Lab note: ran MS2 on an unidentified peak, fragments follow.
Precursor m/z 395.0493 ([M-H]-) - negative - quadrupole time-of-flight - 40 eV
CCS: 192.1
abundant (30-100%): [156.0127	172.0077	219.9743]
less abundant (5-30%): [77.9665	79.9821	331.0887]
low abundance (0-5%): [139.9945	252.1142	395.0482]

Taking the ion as [M-H]-, the neutral mass is 395.0493 + 1.0073 = 396.0566 Da.
235 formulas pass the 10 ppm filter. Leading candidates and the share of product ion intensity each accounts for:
C10H19F2N2O8PS -0.5 ppm, 100%
C15H16N4O5S2 +0.9 ppm, 100%
C11H19ClF2N2O7S -1.0 ppm, 100%
C19H16F3O2PS +1.3 ppm, 100%
C16H17F4O3PS -1.6 ppm, 100%
Parsimony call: C15H16N4O5S2 (+0.9 ppm, RDBE 10) beats C19H16F3O2PS, which covers the fragments equally but needs more heteroatom kinds.
Interpretation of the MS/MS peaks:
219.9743 C6H6NO4S2-, loss of C9H9N3O
156.0127 C6H6NO2S-, loss of C9H9N3O3S
79.9821 H2NO2S-, loss of C15H13N3O3S
77.9665 NO2S-, loss of C15H15N3O3S
Possible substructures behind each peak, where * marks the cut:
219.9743 *S(=O)(=O)c1ccc(S(N)(=O)=O)cc1
156.0127 *c1ccc(S(N)(=O)=O)cc1
79.9821 *S(N)(=O)=O
77.9665 *S(N)(=O)=O
Everything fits N1-[4-methyl-3-(5-methylfuran-2-yl)-1H-pyrazol-5-yl]benzene-1,4-disulfonamide, C15H16N4O5S2, SMILES Cc1ccc(-c2n[nH]c(NS(=O)(=O)c3ccc(S(N)(=O)=O)cc3)c2C)o1.
